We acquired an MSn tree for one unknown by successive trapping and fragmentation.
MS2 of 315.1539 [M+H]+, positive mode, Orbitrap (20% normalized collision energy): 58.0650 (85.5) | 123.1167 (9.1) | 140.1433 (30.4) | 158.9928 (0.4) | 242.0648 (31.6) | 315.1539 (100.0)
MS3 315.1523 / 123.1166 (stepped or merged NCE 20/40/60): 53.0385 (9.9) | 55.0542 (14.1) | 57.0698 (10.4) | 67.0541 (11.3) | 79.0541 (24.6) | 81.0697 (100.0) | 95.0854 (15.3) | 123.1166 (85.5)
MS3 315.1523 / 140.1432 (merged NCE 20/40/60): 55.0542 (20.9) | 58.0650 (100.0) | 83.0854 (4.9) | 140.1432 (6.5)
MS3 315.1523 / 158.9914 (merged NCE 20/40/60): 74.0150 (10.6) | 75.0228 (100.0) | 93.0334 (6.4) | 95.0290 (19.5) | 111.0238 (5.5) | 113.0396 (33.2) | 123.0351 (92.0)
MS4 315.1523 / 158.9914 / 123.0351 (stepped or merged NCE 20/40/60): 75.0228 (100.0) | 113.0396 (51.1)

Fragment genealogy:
C15H24FN2O2S+, minus C6H9FN2O2S gives C9H15+
C15H24FN2O2S+, minus C6H6FNO2S gives C9H18N+
C15H24FN2O2S+, minus C9H20N2 gives C6H4FO2S+
FORMULA	C15H23FN2O2S
NAME	2-fluoro-N-(2,2,6,6-tetramethylpiperidin-4-yl)benzenesulfonamide
SMILES	CC1(C)CC(NS(=O)(=O)c2ccccc2F)CC(C)(C)N1
